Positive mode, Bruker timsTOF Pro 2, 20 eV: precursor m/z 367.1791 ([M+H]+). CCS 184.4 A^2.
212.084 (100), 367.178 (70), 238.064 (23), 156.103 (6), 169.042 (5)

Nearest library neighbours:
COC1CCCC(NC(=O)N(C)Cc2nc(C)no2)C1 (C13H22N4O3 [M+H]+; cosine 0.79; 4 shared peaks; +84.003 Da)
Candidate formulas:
C15H28FN2O5P (-0.4 ppm), C19H27ClN2O3 (+2.2 ppm), C15H28F5O2P (-7.9 ppm), C13H26N4O8 (-8.8 ppm); 65 CHNOPSFCl formulas within 10 ppm
Chemical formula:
C19H27ClN2O3
Main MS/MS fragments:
238.064 C12H13ClNO2+; 212.084 C11H15ClNO+; 169.042 C9H10ClO+; 156.103 C8H14NO2+
2D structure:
CC1C(c2cccc(Cl)c2)OCCN1C(=O)NCCC1CCCOC1
